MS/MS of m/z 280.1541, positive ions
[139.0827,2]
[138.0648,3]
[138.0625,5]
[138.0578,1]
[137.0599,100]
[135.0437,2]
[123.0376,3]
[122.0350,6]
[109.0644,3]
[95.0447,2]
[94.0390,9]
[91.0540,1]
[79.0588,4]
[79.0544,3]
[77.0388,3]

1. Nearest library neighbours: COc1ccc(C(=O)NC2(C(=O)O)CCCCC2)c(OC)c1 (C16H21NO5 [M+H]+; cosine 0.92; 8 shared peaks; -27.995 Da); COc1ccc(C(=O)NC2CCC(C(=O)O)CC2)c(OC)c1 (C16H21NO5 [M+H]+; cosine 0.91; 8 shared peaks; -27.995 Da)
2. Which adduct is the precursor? [M+H]+
3. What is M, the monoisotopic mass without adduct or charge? 279.1471
4. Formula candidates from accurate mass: C15H21NO4 (-0.8 ppm), C8H18FN7O3 (+4.7 ppm), C16H17N5 (-5.6 ppm); 14 CHNOPSFCl formulas within 10 ppm
5. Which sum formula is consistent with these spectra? C15H21NO4
6. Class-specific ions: 77.0388 = phenyl
7. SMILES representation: COc1cc(CNC(=O)COC2CCCC2)ccc1O
8. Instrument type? Bruker timsTOF Pro 2
9. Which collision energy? 40 eV
10. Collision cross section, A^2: 253.6
